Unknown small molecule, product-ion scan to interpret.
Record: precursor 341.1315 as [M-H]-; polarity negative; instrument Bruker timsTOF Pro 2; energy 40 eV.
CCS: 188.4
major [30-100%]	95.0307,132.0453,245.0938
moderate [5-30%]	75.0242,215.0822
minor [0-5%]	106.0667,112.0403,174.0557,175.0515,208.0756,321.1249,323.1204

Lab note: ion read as [M-H]-, so M = 341.1315 + 1.0073 = 342.1388 Da.
65 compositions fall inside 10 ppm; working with C19H19FN2O3 (+2.4 ppm; RDBE 11).
Annotated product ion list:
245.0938 C13H13N2O3-, loss of C6H5F
215.0822 C12H11N2O2-, loss of C7H7FO
208.0756 C14H10NO-, loss of C5H8FNO2
174.0557 C10H8NO2-, loss of C9H10FNO
132.0453 C8H6NO-, loss of C11H12FNO2
95.0307 C6H4F-, loss of C13H14N2O3
75.0242 C6H3-, loss of C13H15FN2O3
Substructures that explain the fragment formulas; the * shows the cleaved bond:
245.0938 *C(=O)Nc1cc(C(=O)NC2CCOC2)ccc1C
208.0756 *c1ccc(C)c(NC(=O)c2ccccc2*)c1
95.0307 *c1ccccc1F
75.0242 *c1ccccc1*
Match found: C19H19FN2O3 / Cc1ccc(C(=O)NC2CCOC2)cc1NC(=O)c1ccccc1F
